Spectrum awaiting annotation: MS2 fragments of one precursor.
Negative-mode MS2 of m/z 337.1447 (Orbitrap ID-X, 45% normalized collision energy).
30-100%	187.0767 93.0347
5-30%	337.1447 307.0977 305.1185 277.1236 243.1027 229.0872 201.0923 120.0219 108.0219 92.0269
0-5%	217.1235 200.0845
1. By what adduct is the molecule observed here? [M-H]-
2. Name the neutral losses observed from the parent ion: CH4O (methanol) to 305.1185
3. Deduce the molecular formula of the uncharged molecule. C21H22O4
4. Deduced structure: C=C(C)C(C)c1cc(C=CC(=O)c2ccc(O)cc2)c(OC)cc1O
5. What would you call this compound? Licochalcone E
6. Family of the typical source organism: Fabaceae
